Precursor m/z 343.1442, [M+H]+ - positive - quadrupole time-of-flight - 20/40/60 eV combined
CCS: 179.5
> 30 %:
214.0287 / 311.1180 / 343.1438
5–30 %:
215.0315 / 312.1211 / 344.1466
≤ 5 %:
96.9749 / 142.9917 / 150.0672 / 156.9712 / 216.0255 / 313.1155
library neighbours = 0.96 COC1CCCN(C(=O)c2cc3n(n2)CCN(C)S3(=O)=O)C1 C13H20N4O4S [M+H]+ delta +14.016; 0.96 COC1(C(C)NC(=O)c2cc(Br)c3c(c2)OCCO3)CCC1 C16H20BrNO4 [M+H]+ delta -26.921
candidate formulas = C14H22N4O4S (+2.2 ppm), C20H23O3P (-4.6 ppm), C12H25ClFN4O2P (-5.4 ppm), C17H24FO4P (-7.9 ppm); 65 CHNOPSFCl formulas within 10 ppm
formula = C14H22N4O4S
fragments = 311.1180 C13H19N4O3S+, 214.0287 C7H8N3O3S+
groups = amide; methoxy; sulfonamide; piperidine; pyrazole
smiles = COCC1CCCCN1C(=O)c1cc2n(n1)CCN(C)S2(=O)=O
